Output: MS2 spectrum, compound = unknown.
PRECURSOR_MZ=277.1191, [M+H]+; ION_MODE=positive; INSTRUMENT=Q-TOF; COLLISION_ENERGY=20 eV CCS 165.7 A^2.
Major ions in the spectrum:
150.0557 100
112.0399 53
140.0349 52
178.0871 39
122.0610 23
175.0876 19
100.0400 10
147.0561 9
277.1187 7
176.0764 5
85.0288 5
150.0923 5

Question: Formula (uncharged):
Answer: C14H16N2O4
Question: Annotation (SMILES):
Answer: c1(NC(=O)COc2cc(C)on2)ccc(OCC)cc1
